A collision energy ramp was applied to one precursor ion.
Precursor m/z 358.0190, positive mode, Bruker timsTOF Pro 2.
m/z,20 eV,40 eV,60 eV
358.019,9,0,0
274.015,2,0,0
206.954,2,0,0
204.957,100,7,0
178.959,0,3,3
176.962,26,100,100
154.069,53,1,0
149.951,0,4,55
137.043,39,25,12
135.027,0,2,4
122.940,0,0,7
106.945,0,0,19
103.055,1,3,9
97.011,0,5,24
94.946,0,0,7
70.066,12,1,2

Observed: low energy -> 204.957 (C6H3Cl2N2O2+) base peak; high energy -> 176.962 (C5H3Cl2N2O+) base peak.
ADDUCT: [M+H]+
FRAGMENTS: 204.957 C6H3Cl2N2O2+; 176.962 C5H3Cl2N2O+; 154.069 C8H12NS+; 137.043 C8H9S+; 97.011 C5H5S+; 70.066 C4H8N+
FORMULA: C14H13Cl2N3O2S
SMILES: O=C(Cn1ncc(Cl)c(Cl)c1=O)N1CCCC1c1cccs1
NAME: 4,5-dichloro-2-{2-oxo-2-[2-(thiophen-2-yl)pyrrolidin-1-yl]ethyl}-2,3-dihydropyridazin-3-one
